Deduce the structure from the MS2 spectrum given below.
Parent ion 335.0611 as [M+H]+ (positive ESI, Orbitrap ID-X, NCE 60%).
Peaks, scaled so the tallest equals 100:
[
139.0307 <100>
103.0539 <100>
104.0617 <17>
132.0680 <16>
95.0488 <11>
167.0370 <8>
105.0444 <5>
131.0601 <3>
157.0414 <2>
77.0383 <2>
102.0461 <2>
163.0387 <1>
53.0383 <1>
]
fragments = 139.0307 C8H8Cl+, 132.0680 C8H8N2+, 104.0617 C8H8+, 103.0539 C8H7+
diagnostic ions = 77.0383 = phenyl
formula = C16H15ClN2O2S
smiles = Cc1cc(S(=O)(=O)n2c(C)nc3ccccc32)c(C)cc1Cl
